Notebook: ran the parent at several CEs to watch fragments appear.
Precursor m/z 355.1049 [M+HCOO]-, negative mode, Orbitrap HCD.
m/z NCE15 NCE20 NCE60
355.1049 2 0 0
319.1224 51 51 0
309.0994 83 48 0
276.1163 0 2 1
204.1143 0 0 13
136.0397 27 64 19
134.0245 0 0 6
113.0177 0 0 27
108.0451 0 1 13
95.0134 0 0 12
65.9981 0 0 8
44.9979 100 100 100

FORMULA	C16H14N4O3
SMILES	O=C(NCc1cnn2ccccc12)Nc1ccc2c(c1)OCO2
